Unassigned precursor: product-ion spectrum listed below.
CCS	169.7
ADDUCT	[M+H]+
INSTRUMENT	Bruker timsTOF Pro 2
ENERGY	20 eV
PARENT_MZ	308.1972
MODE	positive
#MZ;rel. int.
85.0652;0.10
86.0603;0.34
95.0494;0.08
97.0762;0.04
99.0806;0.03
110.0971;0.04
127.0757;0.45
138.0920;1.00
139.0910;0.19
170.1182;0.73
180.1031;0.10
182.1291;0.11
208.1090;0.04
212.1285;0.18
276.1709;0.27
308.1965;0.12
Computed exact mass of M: 307.1896
Fragment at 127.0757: C7H11O2+
Deduce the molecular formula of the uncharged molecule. C16H25N3O3
Give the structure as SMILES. COCC1(CC(=O)N2CCOCC2c2c(C)n[nH]c2C)CC1
